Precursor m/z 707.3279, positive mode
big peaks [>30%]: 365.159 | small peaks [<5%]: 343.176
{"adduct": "[2M+Na]+", "neutral_mass": "342.1692", "formula": "C18H22N4O3", "instrument": "Bruker timsTOF Pro 2", "collision_energy": "40 eV", "ccs": "253.6"}
